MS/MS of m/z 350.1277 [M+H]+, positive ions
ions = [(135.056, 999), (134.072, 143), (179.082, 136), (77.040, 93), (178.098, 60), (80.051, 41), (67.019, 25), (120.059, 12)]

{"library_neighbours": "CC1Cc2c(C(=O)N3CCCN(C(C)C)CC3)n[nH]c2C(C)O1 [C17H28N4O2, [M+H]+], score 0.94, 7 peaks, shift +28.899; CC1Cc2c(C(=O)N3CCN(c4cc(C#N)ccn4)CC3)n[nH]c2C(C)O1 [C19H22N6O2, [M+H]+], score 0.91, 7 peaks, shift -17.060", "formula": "C17H20ClN3O3", "diagnostic_ions": "77.040 = phenyl", "smiles": "CC1Cc2c(C(=O)NCCOc3ccccc3Cl)n[nH]c2C(C)O1", "name": "rac-(5R,7S)-N-[2-(2-chlorophenoxy)ethyl]-5,7-dimethyl-1H,4H,5H,7H-pyrano[3,4-c]pyrazole-3-carboxamide", "instrument": "Bruker timsTOF Pro 2", "collision_energy": "60 eV", "ccs": "182.8"}
